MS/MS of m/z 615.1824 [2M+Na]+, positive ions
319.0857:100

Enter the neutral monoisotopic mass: 296.0961. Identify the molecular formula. C17H13FN2O2. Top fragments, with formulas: 319.0857 C17H13FN2NaO2+. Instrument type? Bruker timsTOF Pro 2. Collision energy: stepped 20/40/60 eV. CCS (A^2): 250.8.
